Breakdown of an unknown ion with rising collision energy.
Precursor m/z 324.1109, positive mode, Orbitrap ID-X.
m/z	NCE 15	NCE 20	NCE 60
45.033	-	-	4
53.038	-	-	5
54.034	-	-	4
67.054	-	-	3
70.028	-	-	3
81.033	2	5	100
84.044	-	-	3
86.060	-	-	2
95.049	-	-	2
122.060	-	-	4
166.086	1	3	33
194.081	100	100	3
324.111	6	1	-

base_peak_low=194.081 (C10H12NO3+); base_peak_high=81.033 (C5H5O+)
Adduct: [M+H]+
Fragments: 194.081 C10H12NO3+; 166.086 C9H12NO2+; 81.033 C5H5O+
Formula: C15H18ClN3O3
Smiles: Cc1nn(Cc2ccc(C(=O)N3CCOCC3)o2)c(C)c1Cl
